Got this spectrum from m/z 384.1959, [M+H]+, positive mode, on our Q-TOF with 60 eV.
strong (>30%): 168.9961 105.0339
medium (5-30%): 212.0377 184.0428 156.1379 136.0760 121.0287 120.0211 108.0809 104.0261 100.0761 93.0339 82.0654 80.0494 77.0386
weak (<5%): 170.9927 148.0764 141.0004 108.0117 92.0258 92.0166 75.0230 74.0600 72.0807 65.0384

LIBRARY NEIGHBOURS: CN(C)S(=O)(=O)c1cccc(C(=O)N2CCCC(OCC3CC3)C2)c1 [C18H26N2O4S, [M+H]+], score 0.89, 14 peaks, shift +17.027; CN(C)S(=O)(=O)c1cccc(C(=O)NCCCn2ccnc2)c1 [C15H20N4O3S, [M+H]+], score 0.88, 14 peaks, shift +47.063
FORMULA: C18H29N3O4S
GROUPS: amide, tertiary amine, sulfonamide, benzene ring, morpholine
SMILES: C(NC(=O)c1cccc(S(=O)(=O)N(C)C)c1)C1CN(CC(C)C)CCO1
NAME: 3-(dimethylsulfamoyl)-N-{[4-(2-methylpropyl)morpholin-2-yl]methyl}benzamide
